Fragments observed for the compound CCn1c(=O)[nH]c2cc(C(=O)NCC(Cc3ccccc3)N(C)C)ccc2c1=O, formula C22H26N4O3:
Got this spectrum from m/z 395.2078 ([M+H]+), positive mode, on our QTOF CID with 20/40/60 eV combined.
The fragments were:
mz,intensity,formula
395.208,984,C22H27N4O3+
350.151,646,C20H20N3O3+
217.062,999,C11H9N2O3+
189.067,181,C10H9N2O2+
161.035,97,C8H5N2O2+
117.071,462,C9H9+
115.055,136,C9H7+
91.055,91,C7H7+
